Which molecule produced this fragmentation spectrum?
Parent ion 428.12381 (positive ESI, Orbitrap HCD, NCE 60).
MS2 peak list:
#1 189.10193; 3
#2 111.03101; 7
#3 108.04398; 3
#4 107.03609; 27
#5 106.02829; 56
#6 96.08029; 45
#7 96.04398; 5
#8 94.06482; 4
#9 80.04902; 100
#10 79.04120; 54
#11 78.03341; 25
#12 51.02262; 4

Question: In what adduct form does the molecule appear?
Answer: [M+H]+
Question: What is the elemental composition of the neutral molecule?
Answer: C19H20F3N3O3S
Question: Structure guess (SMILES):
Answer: O=C(c1ccncc1)N1CCC(CNS(=O)(=O)c2ccc(C(F)(F)F)cc2)CC1
